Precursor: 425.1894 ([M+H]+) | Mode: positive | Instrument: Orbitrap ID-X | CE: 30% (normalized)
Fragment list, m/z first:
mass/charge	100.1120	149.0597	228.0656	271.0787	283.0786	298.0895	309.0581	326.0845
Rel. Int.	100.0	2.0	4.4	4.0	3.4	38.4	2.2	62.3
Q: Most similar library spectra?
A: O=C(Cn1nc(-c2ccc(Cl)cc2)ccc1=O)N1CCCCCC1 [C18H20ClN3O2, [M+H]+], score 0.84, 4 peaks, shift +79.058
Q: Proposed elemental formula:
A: C24H28N2O3S
Q: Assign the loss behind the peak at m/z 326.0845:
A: C6H13N
Q: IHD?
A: 12
Q: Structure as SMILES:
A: Cc1cc(C)c2c(=O)cc(C(=O)NCC(c3cccs3)N3CCCCCC3)oc2c1
